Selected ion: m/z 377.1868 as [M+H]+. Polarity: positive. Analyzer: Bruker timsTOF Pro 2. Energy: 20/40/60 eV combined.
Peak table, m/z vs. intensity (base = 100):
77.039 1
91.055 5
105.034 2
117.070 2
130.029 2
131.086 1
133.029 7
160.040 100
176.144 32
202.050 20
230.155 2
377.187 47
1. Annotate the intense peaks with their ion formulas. 202.050 C11H8NO3+; 176.144 C12H18N+; 160.040 C9H6NO2+; 133.029 C8H5O2+; 91.055 C7H7+
2. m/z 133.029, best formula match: C8H5O2+
3. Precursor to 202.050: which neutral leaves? C12H17N
4. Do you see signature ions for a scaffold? 91.055 = benzyl/tropylium
5. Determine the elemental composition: C23H24N2O3
6. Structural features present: amide, imide, benzene ring, piperidine
7. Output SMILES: O=C(CCN1C(=O)c2ccccc2C1=O)N1CCC(Cc2ccccc2)CC1
